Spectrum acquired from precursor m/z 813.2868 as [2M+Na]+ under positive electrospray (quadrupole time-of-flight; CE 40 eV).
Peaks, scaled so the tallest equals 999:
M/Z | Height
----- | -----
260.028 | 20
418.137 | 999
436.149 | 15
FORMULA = C19H23F2N3O2S
SMILES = CCc1ccc(C2=CCN(S(=O)(=O)c3c(C(F)F)c(C)nn3C)CC2)cc1
